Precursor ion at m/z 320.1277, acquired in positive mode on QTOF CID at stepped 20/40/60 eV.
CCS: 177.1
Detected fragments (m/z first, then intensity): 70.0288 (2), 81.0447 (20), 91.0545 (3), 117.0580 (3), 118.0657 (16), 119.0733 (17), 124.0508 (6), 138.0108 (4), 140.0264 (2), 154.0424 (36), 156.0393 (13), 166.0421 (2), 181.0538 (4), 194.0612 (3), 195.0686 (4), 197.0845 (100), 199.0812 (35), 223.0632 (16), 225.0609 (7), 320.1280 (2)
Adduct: [M+H]+
Fragments: 223.0632 C11H12ClN2O+; 197.0845 C10H14ClN2+; 154.0424 C8H9ClN+; 119.0733 C8H9N+; 81.0447 C4H5N2+
Formula: C15H18ClN5O
Name: 4-(2-chlorophenyl)-N-[(1H-pyrazol-3-yl)methyl]piperazine-1-carboxamide
Smiles: O=C(NCc1cc[nH]n1)N1CCN(c2ccccc2Cl)CC1
